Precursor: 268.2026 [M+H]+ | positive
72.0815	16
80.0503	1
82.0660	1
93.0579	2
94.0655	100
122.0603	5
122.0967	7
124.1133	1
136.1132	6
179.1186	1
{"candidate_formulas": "C7H25N9S (-0.1 ppm), C11H26FN3O3 (-1.9 ppm), C14H25N3O2 (+2.4 ppm), C9H26ClN7 (+5.6 ppm), C7H22FN9O (+8.2 ppm)", "formula": "C14H25N3O2", "fragments": "136.1132 C9H14N+, 122.0967 C8H12N+, 122.0603 C7H8NO+, 94.0655 C6H8N+, 72.0815 C4H10N+", "smiles": "CC(CCc1cccn1C)NC(=O)NCC(C)(C)O", "instrument": "Bruker timsTOF Pro 2", "collision_energy": "40 eV", "ccs": "161.1"}
